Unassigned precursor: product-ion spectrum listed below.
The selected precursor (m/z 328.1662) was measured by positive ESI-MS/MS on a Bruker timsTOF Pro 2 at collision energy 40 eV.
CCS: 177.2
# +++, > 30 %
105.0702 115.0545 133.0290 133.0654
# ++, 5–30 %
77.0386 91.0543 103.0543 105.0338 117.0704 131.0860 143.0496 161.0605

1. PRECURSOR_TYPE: [M+H]+
2. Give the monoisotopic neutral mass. 327.1583
3. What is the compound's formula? C18H21N3O3
4. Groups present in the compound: amide; alcohol; benzene ring; pyrazole
5. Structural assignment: Cc1cnn(C2C(O)CC2NC(=O)c2ccccc2OC2CC2)c1
